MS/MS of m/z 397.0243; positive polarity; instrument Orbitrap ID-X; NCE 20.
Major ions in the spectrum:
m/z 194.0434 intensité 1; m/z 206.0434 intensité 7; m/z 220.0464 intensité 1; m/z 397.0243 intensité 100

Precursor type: [M+H]+
Candidate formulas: C17H14ClFN2O2S2 (+0.2 ppm), C16H16Cl2F2O3S (+1.3 ppm), C11H14F5N2O2PS2 (+4.0 ppm), C19H15Cl2FO2S (+4.1 ppm); 126 CHNOPSFCl formulas within 5 ppm
Assigned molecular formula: C17H14ClFN2O2S2
Label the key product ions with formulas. 206.0434 C11H9FNS+
Anyone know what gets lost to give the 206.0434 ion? C6H6ClNO2S
Deduced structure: c1cc(F)ccc1-c1nc(CCNS(=O)(=O)c2cccc(Cl)c2)cs1
